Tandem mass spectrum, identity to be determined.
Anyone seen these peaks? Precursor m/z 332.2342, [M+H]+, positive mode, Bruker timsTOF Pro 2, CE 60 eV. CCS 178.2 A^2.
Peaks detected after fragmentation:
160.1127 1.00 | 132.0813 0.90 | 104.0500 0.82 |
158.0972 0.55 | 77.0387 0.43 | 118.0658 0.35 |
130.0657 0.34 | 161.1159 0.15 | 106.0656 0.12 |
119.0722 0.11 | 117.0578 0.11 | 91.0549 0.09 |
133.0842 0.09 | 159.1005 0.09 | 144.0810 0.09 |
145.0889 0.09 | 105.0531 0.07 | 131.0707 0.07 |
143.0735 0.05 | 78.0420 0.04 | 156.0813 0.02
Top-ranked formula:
C19H29N3O2
Structure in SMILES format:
CN(CC(O)CN1CCCC1=O)C1CCCN(c2ccccc2)C1
